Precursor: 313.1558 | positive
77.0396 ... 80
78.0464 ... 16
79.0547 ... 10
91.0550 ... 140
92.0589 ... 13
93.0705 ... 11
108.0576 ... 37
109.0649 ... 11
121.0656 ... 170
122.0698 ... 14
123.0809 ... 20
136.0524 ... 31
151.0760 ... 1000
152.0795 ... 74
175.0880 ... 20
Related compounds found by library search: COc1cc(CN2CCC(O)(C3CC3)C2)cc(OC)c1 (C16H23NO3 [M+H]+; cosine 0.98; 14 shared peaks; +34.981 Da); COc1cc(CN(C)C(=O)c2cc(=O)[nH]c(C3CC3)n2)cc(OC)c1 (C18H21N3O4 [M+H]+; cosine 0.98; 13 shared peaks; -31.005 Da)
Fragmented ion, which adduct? [M+H]+
Chemical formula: C18H20N2O3
Formula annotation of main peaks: 151.0760 C9H11O2+; 121.0656 C8H9O+; 91.0550 C7H7+
Moieties: lactam; methoxy; aniline nitrogen; benzene ring
Canonical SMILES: COc1cc(CNc2ccc3c(c2)C(=O)NCC3)cc(OC)c1
Known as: 7-{[(3,5-dimethoxyphenyl)methyl]amino}-1,2,3,4-tetrahydroisoquinolin-1-one
Instrument: Bruker timsTOF Pro 2
Energy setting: 40 eV
Collision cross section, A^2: 174.3
